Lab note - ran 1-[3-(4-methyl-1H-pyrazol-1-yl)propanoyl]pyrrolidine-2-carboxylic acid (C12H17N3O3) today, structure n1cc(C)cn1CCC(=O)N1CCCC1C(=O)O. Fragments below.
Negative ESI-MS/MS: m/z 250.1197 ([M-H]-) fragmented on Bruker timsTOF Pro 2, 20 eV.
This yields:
peakList <- data.frame(Mz = c(81.045, 114.056, 122.061, 124.076, 168.067, 250.120),
  I = c(269, 1000, 53, 134, 771, 169),
  ann = c("C4H5N2-", "C5H8NO2-", "C7H8NO-", "C7H10NO-", "C8H10NO3-", "C12H16N3O3-"))
